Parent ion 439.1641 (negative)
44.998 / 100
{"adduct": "[M+HCOO]-", "formula": "C20H27ClN2O4", "smiles": "CCC(O)(C(=O)N1CCC(C(=O)N2CCOCC2)CC1)c1cccc(Cl)c1", "instrument": "Orbitrap ID-X", "collision_energy": "60% (normalized)"}
